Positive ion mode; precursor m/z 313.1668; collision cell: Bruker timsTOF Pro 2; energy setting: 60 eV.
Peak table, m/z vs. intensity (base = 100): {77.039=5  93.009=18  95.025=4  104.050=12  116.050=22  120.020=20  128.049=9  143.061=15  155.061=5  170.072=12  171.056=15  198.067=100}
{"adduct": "[M+H]+", "fragments": "198.067 C11H8N3O+, 170.072 C10H8N3+, 155.061 C10H7N2+, 120.020 C5H2N3O+, 104.050 C7H6N+, 95.025 C4H3N2O+, 77.039 C6H5+", "formula": "C17H20N4O2", "rdbe": "10", "smiles": "CC1CCN(C(=O)Nc2cnc(-c3ccccc3)nc2)C1CO"}
